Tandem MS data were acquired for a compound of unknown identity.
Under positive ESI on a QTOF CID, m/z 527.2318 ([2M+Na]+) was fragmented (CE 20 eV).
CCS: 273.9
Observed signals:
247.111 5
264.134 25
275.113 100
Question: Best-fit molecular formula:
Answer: C11H16N4O3
Question: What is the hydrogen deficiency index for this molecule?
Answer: 6
Question: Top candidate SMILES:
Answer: COCCN1CN(C(=O)c2cc(C)n[nH]2)CC1=O
